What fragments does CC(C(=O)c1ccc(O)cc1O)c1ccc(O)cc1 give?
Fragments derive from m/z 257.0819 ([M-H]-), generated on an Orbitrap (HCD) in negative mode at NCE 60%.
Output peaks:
65.0393	12
80.0263	53
91.0185	35
93.0341	18
108.0212	100
109.0291	26
135.0084	7
136.0162	16
